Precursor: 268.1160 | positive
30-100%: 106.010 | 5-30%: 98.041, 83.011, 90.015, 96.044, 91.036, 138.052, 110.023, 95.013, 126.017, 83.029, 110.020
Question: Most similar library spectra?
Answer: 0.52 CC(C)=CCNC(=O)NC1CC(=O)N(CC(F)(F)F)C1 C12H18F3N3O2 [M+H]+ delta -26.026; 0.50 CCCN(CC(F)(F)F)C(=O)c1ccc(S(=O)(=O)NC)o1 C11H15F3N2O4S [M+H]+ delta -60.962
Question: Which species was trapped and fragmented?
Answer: [M+H]+
Question: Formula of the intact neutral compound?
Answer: C11H16F3NO3
Question: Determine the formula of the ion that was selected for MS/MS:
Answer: C11H17F3NO3+
Question: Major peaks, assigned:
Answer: 106.010 C3H2F2NO+; 90.015 C3H2F2N+; 83.011 C2H2F3+
Question: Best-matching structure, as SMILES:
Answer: CCCCN(CC(F)(F)F)C(=O)C1CC1C(=O)O
Question: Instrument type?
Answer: Bruker timsTOF Pro 2
Question: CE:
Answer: 60 eV
Question: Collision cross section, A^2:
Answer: 155.0
